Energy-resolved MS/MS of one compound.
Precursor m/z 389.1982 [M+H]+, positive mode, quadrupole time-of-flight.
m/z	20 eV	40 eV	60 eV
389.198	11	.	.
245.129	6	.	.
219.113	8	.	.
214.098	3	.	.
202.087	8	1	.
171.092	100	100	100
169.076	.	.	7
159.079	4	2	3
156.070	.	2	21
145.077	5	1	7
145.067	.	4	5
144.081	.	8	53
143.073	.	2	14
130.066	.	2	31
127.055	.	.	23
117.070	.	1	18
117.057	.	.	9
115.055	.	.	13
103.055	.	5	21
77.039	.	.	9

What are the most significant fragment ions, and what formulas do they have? 171.092 C11H11N2+, 156.070 C10H8N2+, 144.081 C10H10N+, 143.073 C10H9N+, 130.066 C9H8N+, 127.055 C10H7+, 117.070 C9H9+, 115.055 C9H7+
Give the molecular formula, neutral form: C23H24N4O2
SMILES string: CC(NC(=O)N1CC=C(c2ccc(O)cc2)CC1)c1ccc(-n2cccn2)cc1
